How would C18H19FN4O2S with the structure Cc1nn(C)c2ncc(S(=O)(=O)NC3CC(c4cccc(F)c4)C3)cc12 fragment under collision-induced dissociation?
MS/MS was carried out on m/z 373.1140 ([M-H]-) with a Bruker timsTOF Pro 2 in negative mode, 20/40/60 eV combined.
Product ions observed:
STRONG, >30% at m/z 373.114, 251.061, 146.073.
MEDIUM, 5-30% at m/z 225.045, 210.034, 193.032, 178.008.
WEAK, <5% at m/z 209.026, 192.024, 187.063, 160.088.
Collision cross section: 194.1
